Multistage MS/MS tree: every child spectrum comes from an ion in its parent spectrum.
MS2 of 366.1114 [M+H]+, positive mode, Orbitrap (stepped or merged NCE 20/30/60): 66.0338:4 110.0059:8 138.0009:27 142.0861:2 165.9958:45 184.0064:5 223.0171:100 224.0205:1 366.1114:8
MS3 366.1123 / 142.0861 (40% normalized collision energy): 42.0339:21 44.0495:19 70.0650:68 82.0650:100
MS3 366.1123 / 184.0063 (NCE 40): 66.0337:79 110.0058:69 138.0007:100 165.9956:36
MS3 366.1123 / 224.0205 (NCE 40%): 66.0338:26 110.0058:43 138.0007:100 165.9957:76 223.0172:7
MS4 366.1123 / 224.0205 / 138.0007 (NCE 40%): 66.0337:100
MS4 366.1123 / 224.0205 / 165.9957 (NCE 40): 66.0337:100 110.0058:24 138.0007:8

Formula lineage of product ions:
C16H20N3O5S+, minus C9H8N2O3S gives C7H12NO2+
Write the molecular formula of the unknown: C16H19N3O5S. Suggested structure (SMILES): COC(=O)C1CCN(C(=O)c2cc3c(=O)n(C)c(=O)n(C)c3s2)CC1.
